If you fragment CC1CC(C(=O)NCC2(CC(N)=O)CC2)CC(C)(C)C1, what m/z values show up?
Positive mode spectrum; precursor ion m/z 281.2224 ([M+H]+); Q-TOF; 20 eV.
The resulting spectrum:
mz = 69.0707 rel_int = 3 / mz = 83.0860 rel_int = 6 / mz = 111.0926 rel_int = 23 / mz = 112.0766 rel_int = 73 / mz = 125.1335 rel_int = 100 / mz = 129.1032 rel_int = 6 / mz = 153.1285 rel_int = 19 / mz = 170.1550 rel_int = 7 / mz = 264.1964 rel_int = 17 / mz = 281.2235 rel_int = 53
CCS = 174.9
